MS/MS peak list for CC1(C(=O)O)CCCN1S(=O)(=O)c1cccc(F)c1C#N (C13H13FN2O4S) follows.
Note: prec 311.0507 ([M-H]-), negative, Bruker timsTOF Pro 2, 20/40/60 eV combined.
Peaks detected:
strong (>30%): 183.9874 [C7H3FNO2S-] 136.0206 120.0259 [C7H3FN-]
medium (5-30%): 311.0518 [C13H12FN2O4S-] 135.0368
weak (<5%): 198.9977 116.0147 100.0197 [C7H2N-]
